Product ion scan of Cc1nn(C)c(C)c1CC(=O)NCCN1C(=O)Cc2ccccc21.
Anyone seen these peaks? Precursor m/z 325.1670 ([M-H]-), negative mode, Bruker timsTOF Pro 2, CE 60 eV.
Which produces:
MZ=116.051|INT=40, MZ=131.038|INT=63, MZ=132.046|INT=100, MZ=144.047|INT=78, MZ=145.054|INT=7, MZ=146.061|INT=3, MZ=158.062|INT=8, MZ=175.088|INT=23
